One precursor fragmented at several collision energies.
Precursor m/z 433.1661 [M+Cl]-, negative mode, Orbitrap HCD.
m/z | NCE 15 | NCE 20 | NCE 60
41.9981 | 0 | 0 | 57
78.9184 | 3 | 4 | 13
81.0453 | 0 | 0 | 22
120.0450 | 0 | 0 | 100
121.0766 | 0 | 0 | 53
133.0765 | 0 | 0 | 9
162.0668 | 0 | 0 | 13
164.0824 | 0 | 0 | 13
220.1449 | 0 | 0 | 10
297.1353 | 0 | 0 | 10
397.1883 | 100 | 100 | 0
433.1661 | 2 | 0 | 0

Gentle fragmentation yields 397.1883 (C21H25N4O4-) as the main ion, while stronger fragmentation makes 120.0450 (C7H6NO-) the main ion.
{"fragments": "397.1883 C21H25N4O4-, 220.1449 C12H18N3O-, 164.0824 C8H10N3O-, 162.0668 C8H8N3O-, 121.0766 C7H9N2-, 120.0450 C7H6NO-, 81.0453 C4H5N2-, 41.9981 CNO-", "formula": "C21H26N4O4", "smiles": "Cn1cc(C2C(CNC(=O)c3cccc(C(=O)O)c3)CC(=O)N2C(C)(C)C)cn1"}
